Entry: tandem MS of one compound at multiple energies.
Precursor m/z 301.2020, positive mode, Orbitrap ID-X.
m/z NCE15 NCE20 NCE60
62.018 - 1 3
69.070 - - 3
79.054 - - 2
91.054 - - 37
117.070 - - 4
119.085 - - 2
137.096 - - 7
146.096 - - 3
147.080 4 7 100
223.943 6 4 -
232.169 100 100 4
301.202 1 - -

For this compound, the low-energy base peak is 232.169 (C15H22NO+) and the high-energy base peak is 147.080 (C10H11O+).
Question: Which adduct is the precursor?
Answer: [M+H]+
Question: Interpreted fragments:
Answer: 232.169 C15H22NO+, 147.080 C10H11O+, 91.054 C7H7+
Question: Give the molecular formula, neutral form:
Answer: C17H24N4O
Question: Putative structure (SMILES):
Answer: CCCc1ccc(C(=O)NC(Cn2ccnn2)C(C)C)cc1
